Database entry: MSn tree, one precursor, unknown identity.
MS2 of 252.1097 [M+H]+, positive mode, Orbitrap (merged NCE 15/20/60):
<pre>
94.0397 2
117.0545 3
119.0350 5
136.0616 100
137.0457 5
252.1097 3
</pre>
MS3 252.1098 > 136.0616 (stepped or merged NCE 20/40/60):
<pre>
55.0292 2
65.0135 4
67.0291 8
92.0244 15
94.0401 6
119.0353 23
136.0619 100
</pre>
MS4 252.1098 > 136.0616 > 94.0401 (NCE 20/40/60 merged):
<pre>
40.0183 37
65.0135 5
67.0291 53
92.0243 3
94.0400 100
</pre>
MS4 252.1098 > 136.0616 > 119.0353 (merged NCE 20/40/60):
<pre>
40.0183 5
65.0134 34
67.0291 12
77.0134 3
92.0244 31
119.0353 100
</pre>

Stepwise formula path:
C10H14N5O3+ -(C5H8O3)-> C5H6N5+ -(CH2N2)-> C4H4N3+
C10H14N5O3+ -(C5H8O3)-> C5H6N5+ -(H3N)-> C5H3N4+
Question: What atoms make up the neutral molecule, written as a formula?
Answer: C10H13N5O3
Question: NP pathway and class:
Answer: Carbohydrates; Nucleosides
Question: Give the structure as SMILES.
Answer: Nc1ncnc2c1ncn2C1CC(O)C(CO)O1
Question: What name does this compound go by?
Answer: 2'-deoxyadenosine
Question: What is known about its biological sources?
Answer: Homo sapiens, Escherichia coli and others
